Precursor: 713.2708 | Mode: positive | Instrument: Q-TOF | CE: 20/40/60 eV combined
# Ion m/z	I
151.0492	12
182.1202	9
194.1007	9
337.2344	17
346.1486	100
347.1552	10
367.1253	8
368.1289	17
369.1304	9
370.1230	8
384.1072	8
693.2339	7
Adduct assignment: [2M+Na]+
Predicted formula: C19H23NO3S
Connectivity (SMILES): O=C(O)C1CCN(C(=O)C2CCSc3ccccc32)C2CCCC12
